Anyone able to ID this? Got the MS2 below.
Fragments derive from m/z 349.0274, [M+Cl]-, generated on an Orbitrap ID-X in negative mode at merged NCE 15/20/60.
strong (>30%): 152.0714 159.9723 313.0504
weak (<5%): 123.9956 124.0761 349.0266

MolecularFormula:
C14H16Cl2N2O2
Output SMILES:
c1(Cl)cc(NC(=O)C2CCCCC2C(N)=O)ccc1Cl
Identify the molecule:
Lu AF21934
